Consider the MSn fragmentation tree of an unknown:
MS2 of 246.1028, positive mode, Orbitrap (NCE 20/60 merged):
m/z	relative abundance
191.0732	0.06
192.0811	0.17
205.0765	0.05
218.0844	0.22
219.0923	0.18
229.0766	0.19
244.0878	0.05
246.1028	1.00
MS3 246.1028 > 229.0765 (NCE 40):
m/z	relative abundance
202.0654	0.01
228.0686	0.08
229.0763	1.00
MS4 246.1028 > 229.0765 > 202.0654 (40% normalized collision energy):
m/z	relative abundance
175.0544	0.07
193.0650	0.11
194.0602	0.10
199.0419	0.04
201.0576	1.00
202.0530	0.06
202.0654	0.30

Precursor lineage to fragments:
C16H12N3+ -(H3N)-> C16H9N2+ -(CHN)-> C15H8N+
adduct	[M+H]+
formula	C16H11N3
class	Indoles
name	Paprotrain
smiles	N#CC(=Cc1cccnc1)c1c[nH]c2ccccc12
